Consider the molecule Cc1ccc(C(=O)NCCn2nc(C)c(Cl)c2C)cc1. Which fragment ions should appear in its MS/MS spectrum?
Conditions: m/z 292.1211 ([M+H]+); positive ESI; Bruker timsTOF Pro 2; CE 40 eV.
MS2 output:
119.0497/1000 [C8H7O+]
162.0919/398 [C10H12NO+]
91.0543/359 [C7H7+]
CCS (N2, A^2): 169.1
